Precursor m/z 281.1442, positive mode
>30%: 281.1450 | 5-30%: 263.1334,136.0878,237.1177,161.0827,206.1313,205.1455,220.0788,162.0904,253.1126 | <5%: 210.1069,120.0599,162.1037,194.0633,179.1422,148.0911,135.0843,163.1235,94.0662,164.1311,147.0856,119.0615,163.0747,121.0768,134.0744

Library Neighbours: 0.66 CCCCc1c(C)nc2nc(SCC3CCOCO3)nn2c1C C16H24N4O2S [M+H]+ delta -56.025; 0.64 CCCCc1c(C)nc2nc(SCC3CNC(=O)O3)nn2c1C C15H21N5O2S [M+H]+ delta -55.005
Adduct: [M+H]+
Formula: C13H20N4OS
Neutral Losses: H2O (water) to 263.1334
Smiles: CCCCc1c(C)nc2nc(SCCO)nn2c1C
Instrument: Bruker timsTOF Pro 2
Collision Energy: 20/40/60 eV combined
